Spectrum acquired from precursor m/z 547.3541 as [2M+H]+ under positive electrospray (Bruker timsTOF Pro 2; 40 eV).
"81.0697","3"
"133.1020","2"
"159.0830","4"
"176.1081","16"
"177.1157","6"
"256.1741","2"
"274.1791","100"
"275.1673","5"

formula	C17H23NO2
groups	amide, alcohol, benzene ring
smiles	O=C(NC1CCC(O)CC1)c1ccc2c(c1)CCCC2
name	N-(4-hydroxycyclohexyl)-5,6,7,8-tetrahydronaphthalene-2-carboxamide
